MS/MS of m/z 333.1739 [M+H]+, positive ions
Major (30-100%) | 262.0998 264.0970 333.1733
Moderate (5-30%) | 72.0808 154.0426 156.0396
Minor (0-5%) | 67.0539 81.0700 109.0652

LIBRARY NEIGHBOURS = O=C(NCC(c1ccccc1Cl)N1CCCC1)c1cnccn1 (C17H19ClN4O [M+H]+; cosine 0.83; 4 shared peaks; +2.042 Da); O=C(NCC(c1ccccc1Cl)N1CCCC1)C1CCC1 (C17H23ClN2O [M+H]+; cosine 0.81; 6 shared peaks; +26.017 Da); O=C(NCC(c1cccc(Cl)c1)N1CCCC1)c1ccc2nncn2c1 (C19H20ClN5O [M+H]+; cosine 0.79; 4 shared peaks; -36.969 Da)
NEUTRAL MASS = 332.1655
FORMULA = C19H25ClN2O
RDBE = 8
GROUPS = amide; tertiary amine; benzene ring; pyrrolidine; aryl chloride
SMILES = O=C(CC1C=CCC1)NCC(c1cccc(Cl)c1)N1CCCC1
INSTRUMENT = Bruker timsTOF Pro 2
COLLISION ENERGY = 20 eV
CCS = 181.9
